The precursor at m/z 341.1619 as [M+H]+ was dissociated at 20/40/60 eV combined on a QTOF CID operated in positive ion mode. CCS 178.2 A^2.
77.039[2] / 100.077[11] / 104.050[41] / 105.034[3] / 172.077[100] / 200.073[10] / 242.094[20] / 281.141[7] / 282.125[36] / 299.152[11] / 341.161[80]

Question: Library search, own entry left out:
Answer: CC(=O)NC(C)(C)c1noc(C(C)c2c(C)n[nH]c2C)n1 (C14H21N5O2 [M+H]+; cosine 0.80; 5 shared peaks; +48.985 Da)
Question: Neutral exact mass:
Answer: 340.1535
Question: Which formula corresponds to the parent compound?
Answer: C18H20N4O3
Question: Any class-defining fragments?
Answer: 77.039 = phenyl
Question: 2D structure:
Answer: CC(=O)NC(C)(C)c1noc(Cc2nc(-c3ccccc3)oc2C)n1
